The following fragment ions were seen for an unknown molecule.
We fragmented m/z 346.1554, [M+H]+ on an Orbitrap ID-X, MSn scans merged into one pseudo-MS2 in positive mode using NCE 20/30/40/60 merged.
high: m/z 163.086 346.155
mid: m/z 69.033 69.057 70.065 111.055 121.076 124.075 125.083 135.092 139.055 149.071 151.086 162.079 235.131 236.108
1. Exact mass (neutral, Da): 345.1489
2. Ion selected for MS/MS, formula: C18H21FN3O3+
3. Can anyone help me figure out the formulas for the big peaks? 236.108 C13H15FNO2+; 163.086 C9H11N2O+; 149.071 C8H9N2O+; 111.055 C5H7N2O+; 70.065 C4H8N+
4. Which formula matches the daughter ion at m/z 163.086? C9H11N2O+
5. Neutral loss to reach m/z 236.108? C5H6N2O
6. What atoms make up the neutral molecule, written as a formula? C18H20FN3O3
7. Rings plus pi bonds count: 10
8. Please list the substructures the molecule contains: amide, benzene ring, aryl fluoride
9. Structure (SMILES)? Cc1ccc(=O)n(CC2CN(C(=O)C(C)Oc3ccccc3F)C2)n1
